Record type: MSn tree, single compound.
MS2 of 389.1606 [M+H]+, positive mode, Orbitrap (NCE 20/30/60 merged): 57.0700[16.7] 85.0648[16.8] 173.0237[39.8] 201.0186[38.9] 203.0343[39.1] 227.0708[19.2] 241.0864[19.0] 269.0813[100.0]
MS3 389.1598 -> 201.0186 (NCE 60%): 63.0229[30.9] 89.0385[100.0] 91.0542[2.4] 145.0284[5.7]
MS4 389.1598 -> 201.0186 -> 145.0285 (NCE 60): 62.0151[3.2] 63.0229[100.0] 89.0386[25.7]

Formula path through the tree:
C21H25O7+ -(C10H20O3)-> C11H5O4+ -(C2O2)-> C9H5O2+
Formula: C21H24O7
Name: Heraclenol 2'-O-isovalerate
Smiles: c12ccc(=O)oc1c(OCC(OC(=O)CC(C)C)C(C)(C)O)c1occc1c2
